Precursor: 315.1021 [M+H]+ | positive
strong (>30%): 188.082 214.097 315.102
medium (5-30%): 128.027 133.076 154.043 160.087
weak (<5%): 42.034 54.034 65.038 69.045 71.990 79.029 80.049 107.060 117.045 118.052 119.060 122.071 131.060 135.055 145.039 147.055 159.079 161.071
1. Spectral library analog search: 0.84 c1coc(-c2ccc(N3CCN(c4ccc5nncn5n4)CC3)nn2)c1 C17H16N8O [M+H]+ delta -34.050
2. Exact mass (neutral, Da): 314.0950
3. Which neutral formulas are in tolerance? C14H14N6OS (-0.5 ppm), C10H17ClF2N4O3 (-2.9 ppm), C11H12F2N6O3 (+3.0 ppm); 31 CHNOPSFCl formulas within 5 ppm
4. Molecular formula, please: C14H14N6OS
5. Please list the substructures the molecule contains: piperazine; furan
6. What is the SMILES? s1cnnc1N1CCN(c2ccc(-c3ccco3)nn2)CC1
7. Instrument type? Orbitrap ID-X, MSn scans merged into one pseudo-MS2
8. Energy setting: stepped or merged NCE 20/40/45/60
